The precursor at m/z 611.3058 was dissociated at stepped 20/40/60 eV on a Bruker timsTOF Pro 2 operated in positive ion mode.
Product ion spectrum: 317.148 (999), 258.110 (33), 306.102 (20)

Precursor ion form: [2M+Na]+. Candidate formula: C15H22N2O4. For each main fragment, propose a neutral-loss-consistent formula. 317.148 C15H22N2NaO4+, 258.110 C13H17NNaO3+. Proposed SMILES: CCCc1occc1C(=O)N1CCCC(O)(CC(N)=O)C1. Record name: 2-[3-hydroxy-1-(2-propylfuran-3-carbonyl)piperidin-3-yl]acetamide.
